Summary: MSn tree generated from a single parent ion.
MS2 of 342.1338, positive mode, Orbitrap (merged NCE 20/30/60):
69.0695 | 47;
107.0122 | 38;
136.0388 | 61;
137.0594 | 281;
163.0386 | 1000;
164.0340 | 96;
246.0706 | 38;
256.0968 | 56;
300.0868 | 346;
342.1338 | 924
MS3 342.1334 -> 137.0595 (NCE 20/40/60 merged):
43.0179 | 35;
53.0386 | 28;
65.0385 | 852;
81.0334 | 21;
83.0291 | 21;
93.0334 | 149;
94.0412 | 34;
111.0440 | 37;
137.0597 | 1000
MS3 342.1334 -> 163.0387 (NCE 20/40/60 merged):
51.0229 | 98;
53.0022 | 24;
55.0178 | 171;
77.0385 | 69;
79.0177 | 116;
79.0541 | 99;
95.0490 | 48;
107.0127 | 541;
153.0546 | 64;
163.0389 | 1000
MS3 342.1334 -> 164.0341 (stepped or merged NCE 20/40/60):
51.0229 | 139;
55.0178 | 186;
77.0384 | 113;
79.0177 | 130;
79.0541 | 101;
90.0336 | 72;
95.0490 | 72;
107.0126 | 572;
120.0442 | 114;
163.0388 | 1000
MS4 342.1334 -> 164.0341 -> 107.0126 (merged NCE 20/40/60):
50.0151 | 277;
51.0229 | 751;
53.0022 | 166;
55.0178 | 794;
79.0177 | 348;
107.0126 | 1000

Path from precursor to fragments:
C19H20NO5+ -(C11H11NO3)-> C8H9O2+
C19H20NO5+ -(C10H13NO2)-> C9H7O3+
C19H20NO5+ -(C11H14O2)-> C8H6NO3+ -(C2H3NO)-> C6H3O2+
{"adduct": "[M+H]+", "formula": "C19H19NO5", "name": "isopropyl 4-[(2,3-dihydro-1,4-benzodioxin-6-ylcarbonyl)amino]benzoate", "smiles": "CC(C)OC(=O)c1ccc(NC(=O)c2ccc3c(c2)OCCO3)cc1"}
